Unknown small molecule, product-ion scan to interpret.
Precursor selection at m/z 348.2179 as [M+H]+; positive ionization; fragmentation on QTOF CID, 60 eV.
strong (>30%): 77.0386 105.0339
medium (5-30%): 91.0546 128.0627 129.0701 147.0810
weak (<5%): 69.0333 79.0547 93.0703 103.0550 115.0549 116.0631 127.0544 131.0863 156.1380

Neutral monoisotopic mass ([M+H]+): 348.2179 - 1.0073 = 347.2106 Da
Exam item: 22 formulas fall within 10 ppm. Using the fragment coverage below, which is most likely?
C20H29NO4 +2.8 ppm, 100%
C18H26FN5O -4.4 ppm, 100%
C20H30ClN3 -6.3 ppm, 99%
Coverage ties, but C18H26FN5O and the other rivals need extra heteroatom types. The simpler C20H29NO4 is right (+2.8 ppm; RDBE 7).
Assigned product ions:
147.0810 C10H11O+, loss of C10H19NO3
129.0701 C10H9+, loss of C10H21NO4
128.0627 C10H8+, loss of C10H22NO4
127.0544 C10H7+, loss of C10H23NO4
105.0339 C7H5O+, loss of C13H25NO3
91.0546 C7H7+, loss of C13H23NO4
77.0386 C6H5+, loss of C14H25NO4; phenyl
Conclusion: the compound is O1CCCC1(C(=O)N1CCC(CCO)(CCO)CC1)c1ccccc1, formula C20H29NO4.
The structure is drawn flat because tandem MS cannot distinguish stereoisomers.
